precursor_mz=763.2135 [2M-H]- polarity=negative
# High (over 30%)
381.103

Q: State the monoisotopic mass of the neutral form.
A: 382.1100
Q: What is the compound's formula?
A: C19H18N4O3S
Q: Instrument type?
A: Bruker timsTOF Pro 2
Q: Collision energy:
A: 20 eV
Q: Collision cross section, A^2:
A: 267.6
